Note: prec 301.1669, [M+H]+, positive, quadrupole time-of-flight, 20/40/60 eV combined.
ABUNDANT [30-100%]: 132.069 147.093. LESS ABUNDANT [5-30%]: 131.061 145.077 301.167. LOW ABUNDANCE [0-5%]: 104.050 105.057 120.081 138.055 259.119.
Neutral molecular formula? C16H20N4O2
Enter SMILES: Cc1ccnc(C(NC(=O)c2cc(C(C)C)on2)C2CC2)n1
